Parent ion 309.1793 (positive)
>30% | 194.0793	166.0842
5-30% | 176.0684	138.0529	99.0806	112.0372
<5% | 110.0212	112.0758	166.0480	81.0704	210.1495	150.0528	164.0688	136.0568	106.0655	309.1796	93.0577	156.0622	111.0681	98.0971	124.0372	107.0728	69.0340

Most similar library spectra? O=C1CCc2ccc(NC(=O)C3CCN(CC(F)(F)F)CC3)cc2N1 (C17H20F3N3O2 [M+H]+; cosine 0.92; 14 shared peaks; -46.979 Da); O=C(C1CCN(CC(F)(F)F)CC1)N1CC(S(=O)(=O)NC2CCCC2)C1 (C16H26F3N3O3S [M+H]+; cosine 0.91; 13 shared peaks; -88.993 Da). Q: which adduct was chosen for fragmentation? [M+H]+. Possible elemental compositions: C14H23F3N2O2 (+2.8 ppm), C7H20F4N8O (+7.8 ppm), C13H25FN2O5 (-8.8 ppm), C17H20N6 (-9.5 ppm); 20 CHNOPSFCl formulas within 10 ppm. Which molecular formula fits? C14H23F3N2O2. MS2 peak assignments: 194.0793 C8H11F3NO+; 176.0684 C8H9F3N+; 166.0842 C7H11F3N+; 138.0529 C5H7F3N+; 112.0758 C6H10NO+; 112.0372 C3H5F3N+; 110.0212 C3H3F3N+; 99.0806 C6H11O+. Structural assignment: C(F)(F)(F)CN1CCC(C(=O)NCC2(C)CCCO2)CC1. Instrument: Bruker timsTOF Pro 2. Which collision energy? 40 eV. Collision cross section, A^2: 170.1.
